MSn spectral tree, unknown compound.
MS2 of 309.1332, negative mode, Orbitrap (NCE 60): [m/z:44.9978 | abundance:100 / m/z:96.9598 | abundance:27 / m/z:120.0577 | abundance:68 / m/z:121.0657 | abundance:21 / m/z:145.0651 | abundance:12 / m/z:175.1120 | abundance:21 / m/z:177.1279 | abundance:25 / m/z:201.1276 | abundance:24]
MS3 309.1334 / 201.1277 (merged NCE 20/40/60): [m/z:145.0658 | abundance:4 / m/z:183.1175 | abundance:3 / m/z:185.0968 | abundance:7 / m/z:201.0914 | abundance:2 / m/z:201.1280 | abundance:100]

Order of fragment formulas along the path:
C16H21O6-, minus C2H4O5 gives C14H17O-
1. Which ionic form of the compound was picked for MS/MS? [M+HCOO]-
2. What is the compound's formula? C15H20O4
3. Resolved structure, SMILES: CC1=C2CC(C)(C)CC2C(O)C2=C(C1)C(=O)OC2O
4. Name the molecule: Blennin B
